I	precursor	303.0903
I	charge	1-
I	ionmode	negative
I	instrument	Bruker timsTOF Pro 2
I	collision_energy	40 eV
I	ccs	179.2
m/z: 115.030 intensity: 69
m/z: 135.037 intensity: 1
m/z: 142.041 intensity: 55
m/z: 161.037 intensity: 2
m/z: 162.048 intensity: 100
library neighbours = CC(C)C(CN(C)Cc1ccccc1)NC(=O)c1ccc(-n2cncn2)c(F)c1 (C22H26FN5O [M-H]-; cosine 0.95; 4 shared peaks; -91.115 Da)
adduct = [M-H]-
neutral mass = 304.0972
candidate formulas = C14H13FN4O3 (+1.3 ppm), C10H21FO7S (-5.3 ppm), C16H16O6 (+9.5 ppm); 53 CHNOPSFCl formulas within 10 ppm
formula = C14H13FN4O3
smiles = O=C(NC1CC(C(=O)O)C1)c1ccc(-n2cncn2)c(F)c1
